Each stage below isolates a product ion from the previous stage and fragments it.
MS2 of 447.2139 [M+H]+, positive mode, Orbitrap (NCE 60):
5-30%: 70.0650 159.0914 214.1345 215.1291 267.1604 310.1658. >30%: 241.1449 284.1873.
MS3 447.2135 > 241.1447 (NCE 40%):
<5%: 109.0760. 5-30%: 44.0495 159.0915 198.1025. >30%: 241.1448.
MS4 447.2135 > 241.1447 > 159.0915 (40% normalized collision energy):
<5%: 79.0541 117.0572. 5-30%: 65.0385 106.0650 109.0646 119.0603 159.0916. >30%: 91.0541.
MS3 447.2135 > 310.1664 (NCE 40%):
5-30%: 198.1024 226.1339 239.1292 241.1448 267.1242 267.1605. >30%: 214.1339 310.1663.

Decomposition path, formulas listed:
C24H27N6O3+ -(C10H10N2O3)-> C14H17N4+ -(C4H6N2)-> C10H11N2+
C24H27N6O3+ -(C7H7NO2)-> C17H20N5O+
1. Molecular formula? C24H26N6O3
2. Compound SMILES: c1cc2c(cc1NC(=O)N1CCN(c3cc(C)nc(Nc4ccc(C)cc4)n3)CC1)OCO2
3. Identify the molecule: N-(2H-1,3-BENZODIOXOL-5-YL)-4-{6-METHYL-2-[(4-METHYLPHENYL)AMINO]PYRIMIDIN-4-YL}PIPERAZINE-1-CARBOXAMIDE
